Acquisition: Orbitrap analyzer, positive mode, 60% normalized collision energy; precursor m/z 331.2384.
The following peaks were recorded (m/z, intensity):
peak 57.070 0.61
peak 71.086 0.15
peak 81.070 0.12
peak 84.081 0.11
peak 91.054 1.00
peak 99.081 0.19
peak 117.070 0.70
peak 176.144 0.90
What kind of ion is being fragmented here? [M+H]+. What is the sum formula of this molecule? C20H30N2O2. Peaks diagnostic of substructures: 91.054 = benzyl/tropylium; 57.070 = butyl cation. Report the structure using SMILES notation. CC(C)(C)CC(=O)NCC(=O)N1CCCC1CCc1ccccc1.
